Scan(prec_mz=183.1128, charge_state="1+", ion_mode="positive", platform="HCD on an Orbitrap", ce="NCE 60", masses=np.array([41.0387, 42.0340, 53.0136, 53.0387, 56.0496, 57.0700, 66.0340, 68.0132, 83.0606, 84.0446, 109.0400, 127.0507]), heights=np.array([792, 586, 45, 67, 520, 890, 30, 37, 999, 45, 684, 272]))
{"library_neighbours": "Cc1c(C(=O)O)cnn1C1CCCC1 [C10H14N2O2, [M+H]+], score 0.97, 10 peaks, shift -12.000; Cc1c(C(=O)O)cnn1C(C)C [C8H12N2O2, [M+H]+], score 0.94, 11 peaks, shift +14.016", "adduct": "[M+H]+", "formula": "C9H14N2O2", "fragments": "127.0507 C5H7N2O2+, 109.0400 C5H5N2O+, 83.0606 C4H7N2+, 66.0340 C4H4N+, 57.0700 C4H9+, 41.0387 C3H5+", "rdbe": "4", "smiles": "Cc1c(C(=O)O)cnn1CC(C)C"}
